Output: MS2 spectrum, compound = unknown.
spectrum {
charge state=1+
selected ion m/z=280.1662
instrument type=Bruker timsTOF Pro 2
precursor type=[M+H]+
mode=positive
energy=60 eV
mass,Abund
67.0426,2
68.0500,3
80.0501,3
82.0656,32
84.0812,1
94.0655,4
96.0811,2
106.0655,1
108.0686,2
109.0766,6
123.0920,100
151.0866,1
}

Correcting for [M+H]+, the parent compound comes out at 280.1662 - 1.0073 = 279.1589 Da.
Taking C14H21N3O3 from the 11 candidates at 10 ppm (+2.3 ppm error, RDBE 6).
What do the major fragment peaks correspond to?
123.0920 C7H11N2+, loss of C7H11NO3
109.0766 C6H9N2+, loss of C8H13NO3
94.0655 C6H8N+, loss of C8H14N2O3
82.0656 C5H8N+, loss of C9H14N2O3
Final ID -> Cc1nn(C)c(C)c1CC(=O)N1CCC(C(=O)O)CC1 | C14H21N3O3
